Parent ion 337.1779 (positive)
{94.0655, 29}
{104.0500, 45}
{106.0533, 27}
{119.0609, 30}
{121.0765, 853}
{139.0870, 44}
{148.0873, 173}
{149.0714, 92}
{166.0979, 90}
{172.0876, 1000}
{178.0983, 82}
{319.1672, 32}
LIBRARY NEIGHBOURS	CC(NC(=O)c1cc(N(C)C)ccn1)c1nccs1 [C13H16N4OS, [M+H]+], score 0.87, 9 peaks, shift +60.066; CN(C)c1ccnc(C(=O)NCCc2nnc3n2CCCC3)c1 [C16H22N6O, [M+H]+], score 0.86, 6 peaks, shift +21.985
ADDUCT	[M+H]+
CANDIDATE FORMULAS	C18H20N6O (+2.3 ppm), C15H30ClN2O2P (-8.1 ppm), C17H27F3OS (-8.5 ppm); 39 CHNOPSFCl formulas within 10 ppm
FORMULA	C18H20N6O
PRECURSOR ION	C18H21N6O+
FRAGMENTS	319.1672 C18H19N6+, 178.0983 C9H12N3O+, 172.0876 C10H10N3+, 166.0979 C8H12N3O+, 149.0714 C8H9N2O+, 148.0873 C8H10N3+, 121.0765 C7H9N2+, 104.0500 C7H6N+
NEUTRAL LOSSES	H2O (water) to 319.1672
SMILES	CN(C)c1ccnc(C(=O)NCCc2nc(-c3ccccc3)n[nH]2)c1
NAME	4-(dimethylamino)-N-[2-(3-phenyl-1H-1,2,4-triazol-5-yl)ethyl]pyridine-2-carboxamide
INSTRUMENT	Bruker timsTOF Pro 2
COLLISION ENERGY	40 eV
CCS	180.2
